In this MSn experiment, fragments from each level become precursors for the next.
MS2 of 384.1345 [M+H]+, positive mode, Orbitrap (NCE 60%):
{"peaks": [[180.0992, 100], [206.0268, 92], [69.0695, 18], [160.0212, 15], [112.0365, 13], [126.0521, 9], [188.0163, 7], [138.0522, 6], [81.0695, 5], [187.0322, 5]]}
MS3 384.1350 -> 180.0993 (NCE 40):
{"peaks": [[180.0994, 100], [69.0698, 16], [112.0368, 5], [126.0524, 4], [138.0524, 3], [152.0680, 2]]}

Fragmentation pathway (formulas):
C18H21F3N3OS+ -(C10H8N2OS)-> C8H13F3N+
1. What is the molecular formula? C18H20F3N3OS
2. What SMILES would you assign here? O=C(NCC1CCN(CC(F)(F)F)CC1)c1csc(-c2ccccc2)n1
